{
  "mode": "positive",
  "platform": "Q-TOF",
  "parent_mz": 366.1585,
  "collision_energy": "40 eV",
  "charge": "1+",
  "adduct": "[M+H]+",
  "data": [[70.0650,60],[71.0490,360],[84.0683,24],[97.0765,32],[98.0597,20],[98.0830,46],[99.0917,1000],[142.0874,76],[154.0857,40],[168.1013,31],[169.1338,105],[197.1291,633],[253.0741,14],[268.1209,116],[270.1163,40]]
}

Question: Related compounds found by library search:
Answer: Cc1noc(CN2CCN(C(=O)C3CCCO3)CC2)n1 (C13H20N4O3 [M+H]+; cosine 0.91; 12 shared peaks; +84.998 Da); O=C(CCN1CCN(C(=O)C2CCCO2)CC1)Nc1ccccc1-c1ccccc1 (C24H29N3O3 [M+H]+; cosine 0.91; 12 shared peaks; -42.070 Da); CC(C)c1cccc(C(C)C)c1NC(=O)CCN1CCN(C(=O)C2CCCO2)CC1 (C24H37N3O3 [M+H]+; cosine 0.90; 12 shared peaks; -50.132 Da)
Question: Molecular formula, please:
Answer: C18H24ClN3O3
Question: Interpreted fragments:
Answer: 197.1291 C10H17N2O2+, 99.0917 C5H11N2+, 71.0490 C4H7O+
Question: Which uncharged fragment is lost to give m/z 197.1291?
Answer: C8H8ClNO
Question: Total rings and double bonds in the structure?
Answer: 8
Question: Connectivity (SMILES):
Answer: C1CN(C(=O)C2CCCO2)CCN1CC(=O)Nc1cc(Cl)ccc1C
